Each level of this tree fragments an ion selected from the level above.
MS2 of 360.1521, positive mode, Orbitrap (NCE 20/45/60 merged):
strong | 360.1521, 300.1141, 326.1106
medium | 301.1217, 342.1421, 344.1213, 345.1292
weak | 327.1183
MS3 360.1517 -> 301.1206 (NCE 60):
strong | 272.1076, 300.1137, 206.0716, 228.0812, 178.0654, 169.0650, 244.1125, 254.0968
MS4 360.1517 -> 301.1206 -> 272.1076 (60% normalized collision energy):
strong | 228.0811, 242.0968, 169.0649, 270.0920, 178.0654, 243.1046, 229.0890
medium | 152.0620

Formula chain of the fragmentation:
C20H19BN3O3+ -(CH4BO2)-> C19H15N3O+ -(HN2)-> C19H14NO+
Precursor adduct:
[M+H]+
State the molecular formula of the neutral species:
C20H18BN3O3
Deduced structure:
COc1c(B(O)O)cccc1-c1nc2ccc3[nH]ncc3c2c2c1CCC2
